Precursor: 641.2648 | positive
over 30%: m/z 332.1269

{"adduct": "[2M+Na]+", "neutral_mass": "309.1376", "formula": "C16H20FNO4", "fragments": "332.1269 C16H20FNNaO4+", "rdbe": "7", "instrument": "Bruker timsTOF Pro 2", "collision_energy": "20 eV", "ccs": "228.8"}
